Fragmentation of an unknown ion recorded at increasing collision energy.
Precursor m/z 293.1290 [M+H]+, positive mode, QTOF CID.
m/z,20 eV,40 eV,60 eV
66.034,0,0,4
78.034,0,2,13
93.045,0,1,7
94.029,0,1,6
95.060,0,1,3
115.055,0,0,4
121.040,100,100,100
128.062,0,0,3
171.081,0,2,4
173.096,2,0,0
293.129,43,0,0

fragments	121.040 C6H5N2O+, 78.034 C5H4N+
formula	C18H16N2O2
smiles	O=C(Cc1coc2cc3c(cc12)CCC3)Nc1cccnc1
